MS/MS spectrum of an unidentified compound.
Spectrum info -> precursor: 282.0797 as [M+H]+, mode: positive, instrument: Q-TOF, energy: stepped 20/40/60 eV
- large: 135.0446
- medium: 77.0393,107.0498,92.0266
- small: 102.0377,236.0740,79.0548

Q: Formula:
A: C13H15NO4S
Q: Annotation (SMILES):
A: COc1cccc(C(=O)NC2(C(=O)O)CCSC2)c1
Q: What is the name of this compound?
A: 3-(3-methoxybenzamido)thiolane-3-carboxylic acid
